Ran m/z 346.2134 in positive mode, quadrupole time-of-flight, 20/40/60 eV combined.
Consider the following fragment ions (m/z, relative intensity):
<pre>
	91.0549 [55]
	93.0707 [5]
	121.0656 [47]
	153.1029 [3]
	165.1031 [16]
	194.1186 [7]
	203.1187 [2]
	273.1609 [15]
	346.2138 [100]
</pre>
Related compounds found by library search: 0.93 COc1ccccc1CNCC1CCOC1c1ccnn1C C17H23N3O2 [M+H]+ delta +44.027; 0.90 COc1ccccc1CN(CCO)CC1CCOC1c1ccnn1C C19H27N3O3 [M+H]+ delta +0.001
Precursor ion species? [M+H]+
Give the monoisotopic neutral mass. 345.2052
Which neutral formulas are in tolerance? C19H27N3O3 (+2.6 ppm), C18H32ClNO3 (-2.7 ppm), C16H29ClFN5 (-9.9 ppm); 27 CHNOPSFCl formulas within 10 ppm
Top-ranked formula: C19H27N3O3
Q: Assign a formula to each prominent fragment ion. 194.1186 C11H16NO2+; 165.1031 C9H13N2O+; 121.0656 C8H9O+; 93.0707 C7H9+; 91.0549 C7H7+
Functional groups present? alcohol, methoxy, tertiary amine, benzene ring, imidazole
What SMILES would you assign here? COc1ccccc1CN(CCO)CC1CCOC1c1nccn1C
